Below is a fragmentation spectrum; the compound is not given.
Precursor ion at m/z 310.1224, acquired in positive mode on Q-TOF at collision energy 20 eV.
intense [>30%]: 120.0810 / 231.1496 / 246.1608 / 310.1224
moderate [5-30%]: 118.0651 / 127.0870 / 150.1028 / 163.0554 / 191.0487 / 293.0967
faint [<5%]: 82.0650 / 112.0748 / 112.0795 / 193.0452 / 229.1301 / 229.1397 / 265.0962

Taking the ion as [M+H-CH3OH]+, the neutral mass is 310.1224 + 31.0189 = 341.1413 Da.
Tolerance 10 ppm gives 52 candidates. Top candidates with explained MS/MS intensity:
C14H21FN5O2P -1.0 ppm, 78%
C15H23N3O4S +1.2 ppm, 91%
C12H24FN3O5S -2.1 ppm, 88%
C9H24N7O3PS +4.2 ppm, 83%
C13H20FN7OS -6.1 ppm, 70%
Result: C15H23N3O4S explains the most MS/MS signal at +1.2 ppm, RDBE 6.
Explaining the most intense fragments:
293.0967 C14H17N2O3S+, loss of ammonia (H3N)
231.1496 C14H19N2O+, loss of HNO2S
191.0487 C6H11N2O3S+, loss of C8H9N
127.0870 C6H11N2O+, loss of C8H9NO2S
120.0810 C8H10N+, loss of C6H10N2O3S
118.0651 C8H8N+, loss of C6H12N2O3S
82.0650 C5H8N+, loss of C9H12N2O3S
These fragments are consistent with N-{[4-(methoxymethyl)phenyl]methyl}-1-sulfamoylpiperidine-4-carboxamide, C15H23N3O4S (O(C)Cc1ccc(CNC(=O)C2CCN(S(N)(=O)=O)CC2)cc1).
